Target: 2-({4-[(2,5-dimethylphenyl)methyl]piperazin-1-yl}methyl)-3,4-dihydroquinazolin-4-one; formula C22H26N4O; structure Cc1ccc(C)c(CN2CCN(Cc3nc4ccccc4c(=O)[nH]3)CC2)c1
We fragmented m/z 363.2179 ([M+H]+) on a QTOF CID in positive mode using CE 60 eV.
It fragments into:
m_z <- c(77.0388, 79.0544, 91.0545, 93.0701, 103.0544, 104.0623, 115.0542, 117.0703, 119.0858)
rel <- c(0.061, 0.029, 0.302, 0.032, 0.066, 0.074, 0.030, 0.095, 1.000)
ann <- c("C6H5+", NA, "C7H7+", "C7H9+", "C8H7+", "C8H8+", "C9H7+", "C9H9+", "C9H11+")
